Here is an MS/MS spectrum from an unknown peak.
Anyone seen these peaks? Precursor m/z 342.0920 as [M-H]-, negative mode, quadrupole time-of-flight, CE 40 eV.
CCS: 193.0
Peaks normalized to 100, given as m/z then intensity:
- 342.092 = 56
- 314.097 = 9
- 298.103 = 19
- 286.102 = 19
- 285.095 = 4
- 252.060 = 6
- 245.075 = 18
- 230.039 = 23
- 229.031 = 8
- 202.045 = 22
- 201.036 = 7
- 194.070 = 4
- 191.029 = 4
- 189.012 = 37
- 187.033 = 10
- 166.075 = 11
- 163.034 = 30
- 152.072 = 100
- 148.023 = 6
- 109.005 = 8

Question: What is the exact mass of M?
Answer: 343.0991
Question: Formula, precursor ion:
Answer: C17H16N3O3S-
Question: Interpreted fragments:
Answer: 230.039 C11H8N3OS-; 202.045 C10H8N3S-; 189.012 C9H5N2OS-; 163.034 C8H7N2S-; 152.072 C8H10NO2-
Question: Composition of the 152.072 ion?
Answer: C8H10NO2-
Question: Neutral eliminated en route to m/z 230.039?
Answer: C6H8O2
Question: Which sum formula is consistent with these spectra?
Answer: C17H17N3O3S
Question: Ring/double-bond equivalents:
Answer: 11
Question: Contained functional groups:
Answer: amide, benzene ring, thiazole
Question: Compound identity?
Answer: N-(2-methyl-1,3-benzothiazol-6-yl)-2-(oxan-4-yl)-1,3-oxazole-4-carboxamide
Question: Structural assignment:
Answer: Cc1nc2ccc(NC(=O)c3coc(C4CCOCC4)n3)cc2s1
